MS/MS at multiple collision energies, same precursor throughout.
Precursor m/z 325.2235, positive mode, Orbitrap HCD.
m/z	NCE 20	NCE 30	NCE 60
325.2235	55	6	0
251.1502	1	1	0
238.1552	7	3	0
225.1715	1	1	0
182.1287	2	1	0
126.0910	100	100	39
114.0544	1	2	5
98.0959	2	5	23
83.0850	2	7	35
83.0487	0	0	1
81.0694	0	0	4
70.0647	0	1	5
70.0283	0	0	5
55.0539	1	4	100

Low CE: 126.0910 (C7H12NO+) most intense. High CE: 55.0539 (C4H7+) most intense.
ADDUCT: [M+H]+
FRAGMENTS: 126.0910 C7H12NO+; 98.0959 C6H12N+; 83.0850 C6H11+; 55.0539 C4H7+
FORMULA: C16H28N4O3
SMILES: O=C(N1CCCCCC1)N1CCN(C(=O)N2CCOCC2)CC1
